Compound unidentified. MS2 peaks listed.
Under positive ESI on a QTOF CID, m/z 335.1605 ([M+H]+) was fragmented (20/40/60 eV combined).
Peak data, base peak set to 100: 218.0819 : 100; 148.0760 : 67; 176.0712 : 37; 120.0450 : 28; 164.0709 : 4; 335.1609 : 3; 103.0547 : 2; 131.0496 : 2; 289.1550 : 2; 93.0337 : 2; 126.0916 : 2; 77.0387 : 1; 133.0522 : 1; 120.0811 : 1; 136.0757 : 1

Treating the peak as [M+H]+ leaves a neutral of 335.1605 - 1.0073 = 334.1532 Da.
Exam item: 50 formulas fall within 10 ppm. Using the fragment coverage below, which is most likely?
C17H22N2O5 +1.1 ppm, 98%
C15H24F2N2O2S +1.7 ppm, 84%
C11H23N6O4P +4.1 ppm, 84%
C10H19FN8O4 +5.7 ppm, 85%
In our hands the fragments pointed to C17H22N2O5: +1.1 ppm, RDBE 8.
Subformula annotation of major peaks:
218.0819 C12H12NO3+, loss of C5H11NO2
176.0712 C10H10NO2+, loss of C7H13NO3
164.0709 C9H10NO2+, loss of C8H13NO3
148.0760 C9H10NO+, loss of C8H13NO4
120.0450 C7H6NO+, loss of C10H17NO4
Substructure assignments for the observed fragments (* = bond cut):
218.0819 *C(=O)CCN1C(=O)C(C)Oc2ccccc21
176.0712 *CN1C(=O)C(C)Oc2ccccc21
164.0709 *N1C(=O)C(C)Oc2ccccc21
Match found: C17H22N2O5 / CC1Oc2ccccc2N(CCC(=O)NC(C(=O)O)C(C)C)C1=O
